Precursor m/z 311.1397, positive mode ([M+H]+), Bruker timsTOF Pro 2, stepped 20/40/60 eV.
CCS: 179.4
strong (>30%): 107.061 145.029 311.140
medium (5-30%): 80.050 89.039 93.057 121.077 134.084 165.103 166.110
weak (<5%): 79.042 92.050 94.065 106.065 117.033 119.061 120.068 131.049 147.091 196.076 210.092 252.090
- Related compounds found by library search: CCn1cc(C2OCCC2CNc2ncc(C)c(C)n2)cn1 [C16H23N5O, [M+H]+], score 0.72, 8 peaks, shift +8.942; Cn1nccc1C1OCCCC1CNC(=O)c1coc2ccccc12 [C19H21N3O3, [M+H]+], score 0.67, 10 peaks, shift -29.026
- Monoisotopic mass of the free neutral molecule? 310.1317
- Chemical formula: C18H18N2O3
- Formula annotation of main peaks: 166.110 C9H14N2O+; 165.103 C9H13N2O+; 145.029 C9H5O2+; 121.077 C7H9N2+; 107.061 C6H7N2+; 93.057 C6H7N+; 89.039 C7H5+; 80.050 C5H6N+
- Connectivity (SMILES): O=C(c1coc2ccccc12)N(CCCO)Cc1ccncc1
